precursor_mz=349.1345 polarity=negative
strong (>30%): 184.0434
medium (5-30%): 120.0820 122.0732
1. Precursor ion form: [M-H]-
2. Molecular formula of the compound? C16H22N4O3S
3. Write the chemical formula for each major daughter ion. 184.0434 C8H10NO2S-; 122.0732 C6H8N3-
4. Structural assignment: Cc1nnc(C2OCCC2CNS(=O)(=O)c2ccc(C)c(C)c2)[nH]1
5. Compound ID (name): 3,4-dimethyl-N-{[(2S,3S)-2-(5-methyl-4H-1,2,4-triazol-3-yl)oxolan-3-yl]methyl}benzene-1-sulfonamide
6. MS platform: Bruker timsTOF Pro 2
7. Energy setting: 40 eV
8. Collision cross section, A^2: 182.9
